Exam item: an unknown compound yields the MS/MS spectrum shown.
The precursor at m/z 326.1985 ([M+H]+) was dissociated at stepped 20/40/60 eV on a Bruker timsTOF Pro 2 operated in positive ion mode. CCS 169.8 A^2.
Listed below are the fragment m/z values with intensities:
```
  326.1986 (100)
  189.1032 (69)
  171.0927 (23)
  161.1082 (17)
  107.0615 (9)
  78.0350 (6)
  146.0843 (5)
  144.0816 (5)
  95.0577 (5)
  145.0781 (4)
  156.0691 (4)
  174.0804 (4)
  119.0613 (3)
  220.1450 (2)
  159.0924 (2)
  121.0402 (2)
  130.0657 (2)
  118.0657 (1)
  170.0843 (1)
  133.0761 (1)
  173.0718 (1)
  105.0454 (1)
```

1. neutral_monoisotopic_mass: 325.1903
2. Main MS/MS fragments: 189.1032 C11H13N2O+, 171.0927 C11H11N2+, 161.1082 C10H13N2+
3. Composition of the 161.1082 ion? C10H13N2+
4. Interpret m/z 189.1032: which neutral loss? C7H11N3
5. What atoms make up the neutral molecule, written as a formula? C18H23N5O
6. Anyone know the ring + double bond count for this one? 10
7. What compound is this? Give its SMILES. CC1CN(c2ccccn2)CC1C(=O)N(C)CCc1cnccn1
